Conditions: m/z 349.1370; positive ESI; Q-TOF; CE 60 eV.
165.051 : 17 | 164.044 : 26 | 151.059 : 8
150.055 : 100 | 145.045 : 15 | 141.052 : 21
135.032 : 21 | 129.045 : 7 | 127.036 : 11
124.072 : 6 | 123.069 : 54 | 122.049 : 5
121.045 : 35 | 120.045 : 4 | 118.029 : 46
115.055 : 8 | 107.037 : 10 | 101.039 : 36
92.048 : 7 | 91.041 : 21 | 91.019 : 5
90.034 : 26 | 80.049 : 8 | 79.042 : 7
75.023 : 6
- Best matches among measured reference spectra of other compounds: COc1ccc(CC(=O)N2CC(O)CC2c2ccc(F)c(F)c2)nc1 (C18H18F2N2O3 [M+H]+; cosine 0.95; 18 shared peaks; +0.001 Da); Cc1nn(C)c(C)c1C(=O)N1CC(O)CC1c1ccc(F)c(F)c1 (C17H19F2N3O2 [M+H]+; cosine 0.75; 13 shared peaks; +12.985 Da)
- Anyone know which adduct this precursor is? [M+H]+
- Neutral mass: 348.1285
- Possible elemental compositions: C20H22ClFO2 (+1.4 ppm), C18H18F2N2O3 (+3.4 ppm), C16H20F4N2S (+4.0 ppm); 85 CHNOPSFCl formulas within 10 ppm
- What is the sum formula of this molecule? C18H18F2N2O3
- Which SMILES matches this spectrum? c1nc(CC(=O)N2CC(O)CC2c2cc(F)ccc2F)ccc1OC
